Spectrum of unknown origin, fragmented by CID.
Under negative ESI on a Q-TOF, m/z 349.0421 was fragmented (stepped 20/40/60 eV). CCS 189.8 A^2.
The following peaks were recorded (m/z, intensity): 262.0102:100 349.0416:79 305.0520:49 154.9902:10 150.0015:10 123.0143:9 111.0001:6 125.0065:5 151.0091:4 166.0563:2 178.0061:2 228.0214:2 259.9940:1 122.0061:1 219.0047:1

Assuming [M-H]-, subtracting the adduct gives 349.0421 + 1.0073 = 350.0494 Da for the neutral.
132 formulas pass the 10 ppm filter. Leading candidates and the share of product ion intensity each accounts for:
C13H9F2N6O2P +0.3 ppm, 100%
C16H15ClN2O3S +0.5 ppm, 100%
C15H15N2O4PS +1.0 ppm, 100%
C14H11FN4O4S +2.5 ppm, 100%
Equal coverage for C16H15ClN2O3S and C13H9F2N6O2P in the MS/MS; the formula we report is C16H15ClN2O3S (+0.5 ppm, RDBE 10).
Identify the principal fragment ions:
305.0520 C15H14ClN2OS-, loss of carbon dioxide (CO2)
262.0102 C13H9ClNOS-, loss of C3H5NO2
150.0015 C7H4NOS-, loss of C9H10ClNO2
125.0065 C6H5OS-, loss of C10H9ClN2O2
111.0001 C6H4Cl-, loss of C10H10N2O3S
Structural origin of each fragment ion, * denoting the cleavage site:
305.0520 *c1c(NC(=O)c2ccc(Cl)cc2)sc2c1CCN(C)C2
111.0001 *c1ccc(Cl)cc1
Output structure CN1CCc2c(sc(NC(=O)c3ccc(Cl)cc3)c2C(=O)O)C1, formula C16H15ClN2O3S.
